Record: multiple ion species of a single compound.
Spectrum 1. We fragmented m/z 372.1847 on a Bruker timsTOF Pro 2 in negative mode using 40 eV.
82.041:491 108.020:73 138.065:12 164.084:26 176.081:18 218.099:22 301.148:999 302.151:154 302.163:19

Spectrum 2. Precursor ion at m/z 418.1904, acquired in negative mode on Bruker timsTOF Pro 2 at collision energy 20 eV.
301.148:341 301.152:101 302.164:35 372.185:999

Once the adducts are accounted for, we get 373.1920 from 372.1847 as [M-H]-; 373.1922 from 418.1904 as [M+HCOO]-.
Anyone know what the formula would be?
C19H24FN5O2
Assigned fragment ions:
from the [M+HCOO]- precursor, 372.185 C19H23FN5O2-; 301.148 C16H18FN4O-
Which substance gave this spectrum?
N-[1-(2-carbamoylethyl)-1H-pyrazol-3-yl]-1-[(3-fluorophenyl)methyl]piperidine-3-carboxamide
Propose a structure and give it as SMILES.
NC(=O)CCn1ccc(NC(=O)C2CCCN(Cc3cccc(F)c3)C2)n1
